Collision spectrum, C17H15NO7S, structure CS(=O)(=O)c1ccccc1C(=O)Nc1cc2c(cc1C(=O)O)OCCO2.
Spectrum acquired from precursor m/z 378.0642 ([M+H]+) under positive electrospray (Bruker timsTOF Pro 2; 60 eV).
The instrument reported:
76.0293 = 6 = C6H4+, 78.0456 = 4 = C6H6+, 79.0525 = 4 = C6H7+, 80.0254 = 9, 81.0325 = 14, 91.0546 = 13 = C7H7+, 97.0098 = 5 = C5H5S+, 99.0054 = 4, 104.0255 = 14 = C7H4O+, 104.0486 = 5 = C7H6N+, 109.0102 = 5 = C6H5S+, 109.0285 = 10 = C6H5O2+, 121.0283 = 15 = C7H5O2+, 151.9931 = 17 = C7H4O2S+, 183.0109 = 100 = C8H7O3S+, 237.0805 = 5
Collision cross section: 180.4
